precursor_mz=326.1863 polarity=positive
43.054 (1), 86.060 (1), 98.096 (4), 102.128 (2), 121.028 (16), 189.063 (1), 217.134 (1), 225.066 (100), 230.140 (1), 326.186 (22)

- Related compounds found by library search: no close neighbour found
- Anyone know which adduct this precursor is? [M+H]+
- Elemental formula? C19H23N3O2
- Label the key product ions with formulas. 225.066 C13H9N2O2+, 98.096 C6H12N+
- Connectivity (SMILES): CCCN(CCC)C(=O)c1ccc(NC(=O)c2ccncc2)cc1
- Title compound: N-{4-[(dipropylamino)carbonyl]phenyl}isonicotinamide
- Instrument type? Orbitrap ID-X
- Collision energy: NCE 30%
